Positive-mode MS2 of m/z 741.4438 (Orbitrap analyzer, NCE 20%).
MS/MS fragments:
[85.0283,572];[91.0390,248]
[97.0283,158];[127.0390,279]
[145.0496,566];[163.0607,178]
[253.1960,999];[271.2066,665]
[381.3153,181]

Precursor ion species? [M+H-H2O]+. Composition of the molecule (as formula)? C39H66O14. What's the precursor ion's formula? C39H65O13+. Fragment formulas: 271.2066 C19H27O+, 253.1960 C19H25+, 85.0283 C4H5O2+. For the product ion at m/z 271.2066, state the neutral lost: C20H38O12. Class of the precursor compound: Steroids and steroid derivatives. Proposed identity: Anemarrhenasaponin I. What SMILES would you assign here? CC(C)CCC1(O)OC2C(O)C3C4CCC5CC(OC6OC(CO)C(O)C(O)C6OC6OC(CO)C(O)C(O)C6O)CCC5(C)C4CCC3(C)C2C1C. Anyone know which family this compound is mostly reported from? Asparagaceae.
